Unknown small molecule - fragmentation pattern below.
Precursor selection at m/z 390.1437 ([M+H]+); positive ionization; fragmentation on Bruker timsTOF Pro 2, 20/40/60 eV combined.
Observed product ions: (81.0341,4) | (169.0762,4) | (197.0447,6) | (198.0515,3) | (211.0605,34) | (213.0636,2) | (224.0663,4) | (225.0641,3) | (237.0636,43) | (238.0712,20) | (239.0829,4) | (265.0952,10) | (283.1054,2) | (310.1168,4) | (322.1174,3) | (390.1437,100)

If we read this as [M+H]+, the neutral should be 390.1437 - 1.0073 = 389.1364 Da.
Elemental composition C20H18F3N3O2 (+3.4 ppm, RDBE 12), picked from 117 formulas within 10 ppm.
Interpreting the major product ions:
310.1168 C15H15F3N3O+, loss of C5H4O
265.0952 C14H12F3N2+, loss of C6H7NO2
238.0712 C12H9F3N2+, loss of C8H10NO2
237.0636 C12H8F3N2+, loss of C8H11NO2
224.0663 C12H9F3N+, loss of C8H10N2O2
197.0447 C10H6F3N+, loss of C10H13N2O2
169.0762 C11H9N2+, loss of C9H10F3NO2
Likely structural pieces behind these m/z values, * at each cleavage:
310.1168 *NC(=O)C1CCCN1c1ccnc2cc(C(F)(F)F)ccc12
265.0952 *C1CCCN1c1ccnc2cc(C(F)(F)F)ccc12
238.0712 *CCN(*)c1ccnc2cc(C(F)(F)F)ccc12
237.0636 *CCN(*)c1ccnc2cc(C(F)(F)F)ccc12
What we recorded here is N-[(furan-2-yl)methyl]-1-[7-(trifluoromethyl)quinolin-4-yl]pyrrolidine-2-carboxamide, with formula C20H18F3N3O2 and SMILES O=C(NCc1ccco1)C1CCCN1c1ccnc2cc(C(F)(F)F)ccc12.
The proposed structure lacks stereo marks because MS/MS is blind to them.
